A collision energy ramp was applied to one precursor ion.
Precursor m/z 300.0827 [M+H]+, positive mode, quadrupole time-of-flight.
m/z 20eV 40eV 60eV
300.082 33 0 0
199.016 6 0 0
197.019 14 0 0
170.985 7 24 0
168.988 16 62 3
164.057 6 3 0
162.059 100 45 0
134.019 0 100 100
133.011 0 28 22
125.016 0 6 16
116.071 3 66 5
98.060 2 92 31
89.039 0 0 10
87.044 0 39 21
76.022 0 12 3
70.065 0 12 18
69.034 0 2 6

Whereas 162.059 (C6H12NO2S+) is the most intense fragment under gentle conditions, 134.019 (C8H6S+) prevails under harsh ones.
1. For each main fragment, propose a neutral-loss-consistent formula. 197.019 C10H10ClS+, 168.988 C8H6ClS+, 162.059 C6H12NO2S+, 134.019 C8H6S+, 133.011 C8H5S+, 125.016 C7H6Cl+, 116.071 C5H10NO2+, 98.060 C5H8NO+
2. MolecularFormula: C14H18ClNO2S
3. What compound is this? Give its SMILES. O=C(O)CCCN1CCSCC1c1ccc(Cl)cc1
4. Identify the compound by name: 4-[3-(4-chlorophenyl)thiomorpholin-4-yl]butanoic acid
